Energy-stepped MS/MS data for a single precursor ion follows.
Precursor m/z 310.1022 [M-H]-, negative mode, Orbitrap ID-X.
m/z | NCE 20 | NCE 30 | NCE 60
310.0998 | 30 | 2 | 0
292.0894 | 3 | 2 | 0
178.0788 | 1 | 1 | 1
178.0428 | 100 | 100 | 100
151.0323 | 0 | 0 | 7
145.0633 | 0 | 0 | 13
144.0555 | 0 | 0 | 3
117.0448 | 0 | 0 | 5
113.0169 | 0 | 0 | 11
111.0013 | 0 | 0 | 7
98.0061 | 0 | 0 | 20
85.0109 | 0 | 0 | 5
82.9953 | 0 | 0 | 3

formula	C17H17N3OS
smiles	Cc1sc(-c2ccn[nH]2)cc1NC(=O)CCc1ccccc1
name	N-[2-METHYL-5-(1H-PYRAZOL-5-YL)THIOPHEN-3-YL]-3-PHENYLPROPANAMIDE
